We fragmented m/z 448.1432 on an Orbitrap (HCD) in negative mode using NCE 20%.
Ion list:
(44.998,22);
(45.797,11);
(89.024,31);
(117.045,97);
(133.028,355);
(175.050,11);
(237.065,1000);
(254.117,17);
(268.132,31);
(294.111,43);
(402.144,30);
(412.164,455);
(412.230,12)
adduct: [M+Cl]-
formula: C25H23N3O3
smiles: CCc1cccc(C)c1NC(=O)COc1ccccc1C(=O)Nc1ccc(C#N)cc1
